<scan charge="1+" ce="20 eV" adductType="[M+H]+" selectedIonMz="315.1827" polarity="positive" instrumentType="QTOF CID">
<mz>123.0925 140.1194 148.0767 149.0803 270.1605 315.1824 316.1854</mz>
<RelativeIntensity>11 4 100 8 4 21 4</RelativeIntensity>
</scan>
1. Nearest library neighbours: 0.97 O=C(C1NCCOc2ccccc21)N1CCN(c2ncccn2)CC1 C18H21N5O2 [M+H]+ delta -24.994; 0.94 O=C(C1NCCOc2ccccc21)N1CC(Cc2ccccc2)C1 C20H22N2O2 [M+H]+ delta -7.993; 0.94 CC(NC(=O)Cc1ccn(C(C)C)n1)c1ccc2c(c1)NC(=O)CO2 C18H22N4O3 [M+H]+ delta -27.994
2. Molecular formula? C17H22N4O2
3. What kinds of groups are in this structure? amide, secondary amine, benzene ring, pyrazole
4. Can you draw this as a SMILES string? CC(C)n1ccc(CNC(=O)C2NCCOc3ccccc32)n1
5. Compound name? N-{[1-(propan-2-yl)-1H-pyrazol-3-yl]methyl}-2,3,4,5-tetrahydro-1,4-benzoxazepine-5-carboxamide
